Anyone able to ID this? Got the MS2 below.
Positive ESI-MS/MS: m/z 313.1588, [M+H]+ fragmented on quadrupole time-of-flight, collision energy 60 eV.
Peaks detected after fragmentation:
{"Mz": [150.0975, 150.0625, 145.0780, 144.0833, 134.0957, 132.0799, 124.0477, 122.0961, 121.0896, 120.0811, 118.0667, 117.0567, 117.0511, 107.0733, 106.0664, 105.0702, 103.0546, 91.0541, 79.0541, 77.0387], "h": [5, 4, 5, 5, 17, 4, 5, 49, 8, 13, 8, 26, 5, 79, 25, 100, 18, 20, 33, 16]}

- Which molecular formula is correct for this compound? C15H24N2O3S
- Structural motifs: amide; sulfonamide; benzene ring
- Structure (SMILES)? CCCCS(=O)(=O)N(C)CC(=O)Nc1c(C)cccc1C
- Which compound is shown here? N-(2,6-dimethylphenyl)-2-(N-methylbutane-1-sulfonamido)acetamide
